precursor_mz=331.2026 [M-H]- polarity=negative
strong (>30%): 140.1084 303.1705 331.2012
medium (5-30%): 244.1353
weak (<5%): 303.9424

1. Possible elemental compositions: C19H28N2O3 (-0.4 ppm), C9H26F2N8O3 (+0.9 ppm), C12H28N8OS (-2.4 ppm), C14H28F4N2O2 (+3.6 ppm), C19H28F4 (-8.5 ppm); 17 CHNOPSFCl formulas within 10 ppm
2. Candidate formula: C19H28N2O3
3. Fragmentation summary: 303.1705 C17H23N2O3-, 244.1353 C15H18NO2-, 140.1084 C8H14NO-
4. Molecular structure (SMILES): c1(C(CC(=O)NC2CCCCC2)NC(C)=O)ccccc1OCC
5. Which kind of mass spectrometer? Bruker timsTOF Pro 2
6. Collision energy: 20 eV
7. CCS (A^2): 185.1
